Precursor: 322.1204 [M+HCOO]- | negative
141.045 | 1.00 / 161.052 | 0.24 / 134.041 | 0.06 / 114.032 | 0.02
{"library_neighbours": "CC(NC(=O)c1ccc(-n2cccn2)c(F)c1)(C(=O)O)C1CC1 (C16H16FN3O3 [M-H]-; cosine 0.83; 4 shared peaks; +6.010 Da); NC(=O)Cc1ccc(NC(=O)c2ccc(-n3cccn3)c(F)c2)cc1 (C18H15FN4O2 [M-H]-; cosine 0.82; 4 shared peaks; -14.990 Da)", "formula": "C14H16FN3O2", "precursor_ion": "C15H17FN3O4-", "smiles": "CC1OCCN(Cc2ccc(C#N)c(F)c2)C1C(N)=O", "instrument": "Bruker timsTOF Pro 2", "collision_energy": "40 eV", "ccs": "172.7"}
